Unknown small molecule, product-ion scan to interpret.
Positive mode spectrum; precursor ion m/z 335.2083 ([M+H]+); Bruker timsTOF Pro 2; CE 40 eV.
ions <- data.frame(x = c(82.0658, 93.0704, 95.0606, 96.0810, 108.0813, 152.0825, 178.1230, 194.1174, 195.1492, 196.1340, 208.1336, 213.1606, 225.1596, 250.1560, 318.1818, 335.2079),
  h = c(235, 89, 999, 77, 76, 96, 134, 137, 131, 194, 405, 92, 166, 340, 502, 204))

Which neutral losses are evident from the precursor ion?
H3N (ammonia) to 318.1818
MolecularFormula:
C17H26N4O3
Q: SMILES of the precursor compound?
O=C(N)C1CCOC1CC1CCN(C(=O)Cn2cc(C)cn2)CC1
